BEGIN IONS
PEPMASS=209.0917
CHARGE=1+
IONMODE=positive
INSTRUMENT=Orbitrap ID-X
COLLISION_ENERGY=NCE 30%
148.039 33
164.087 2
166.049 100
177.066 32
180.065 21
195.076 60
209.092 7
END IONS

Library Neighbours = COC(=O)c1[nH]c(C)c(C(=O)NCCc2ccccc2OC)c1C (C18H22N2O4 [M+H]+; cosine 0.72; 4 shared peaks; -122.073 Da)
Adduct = [M+H]+
Formula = C10H12N2O3
Smiles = COC(=O)c1c[nH]c2c(c1=O)CNCC2
